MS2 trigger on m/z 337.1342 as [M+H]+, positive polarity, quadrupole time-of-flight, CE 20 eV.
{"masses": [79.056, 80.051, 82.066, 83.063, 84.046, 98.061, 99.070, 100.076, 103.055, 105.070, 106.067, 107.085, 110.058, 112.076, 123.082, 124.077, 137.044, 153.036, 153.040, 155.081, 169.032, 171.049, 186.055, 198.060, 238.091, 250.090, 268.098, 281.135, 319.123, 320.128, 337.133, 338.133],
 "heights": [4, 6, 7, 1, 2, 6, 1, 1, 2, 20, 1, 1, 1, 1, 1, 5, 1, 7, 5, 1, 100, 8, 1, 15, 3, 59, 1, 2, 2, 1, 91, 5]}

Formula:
C15H20N4O3S
Predicted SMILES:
CCc1ccc(S(=O)(=O)N2CCC(O)(Cn3ccnn3)C2)cc1
